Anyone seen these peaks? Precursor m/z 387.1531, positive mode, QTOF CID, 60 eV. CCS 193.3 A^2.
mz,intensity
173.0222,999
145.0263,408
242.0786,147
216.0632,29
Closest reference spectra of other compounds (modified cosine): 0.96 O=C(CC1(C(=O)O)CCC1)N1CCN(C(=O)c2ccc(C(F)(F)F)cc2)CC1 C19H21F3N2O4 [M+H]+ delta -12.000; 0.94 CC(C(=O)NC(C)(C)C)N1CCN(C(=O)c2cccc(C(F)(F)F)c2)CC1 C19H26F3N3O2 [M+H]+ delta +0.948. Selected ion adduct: [M+H]+. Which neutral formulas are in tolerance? C18H21F3N2O4 (+1.2 ppm), C14H25F6O3P (+3.3 ppm), C15H30O7S2 (+6.5 ppm); 120 CHNOPSFCl formulas within 10 ppm. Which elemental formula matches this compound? C18H21F3N2O4. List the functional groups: carboxylic acid, amide, benzene ring, piperazine, trifluoromethyl. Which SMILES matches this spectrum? CC(CC(=O)O)CC(=O)N1CCN(C(=O)c2ccc(C(F)(F)F)cc2)CC1.
